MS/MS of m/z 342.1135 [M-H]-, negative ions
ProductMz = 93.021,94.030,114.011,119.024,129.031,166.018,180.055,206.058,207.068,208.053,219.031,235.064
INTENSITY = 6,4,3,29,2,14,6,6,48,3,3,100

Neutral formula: C17H18ClN5O. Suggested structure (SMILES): Cc1c(Cl)cnc(NCc2cc(OC3CCNC3)ccn2)c1C#N. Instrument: Bruker timsTOF Pro 2. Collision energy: 60 eV. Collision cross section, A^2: 183.4.
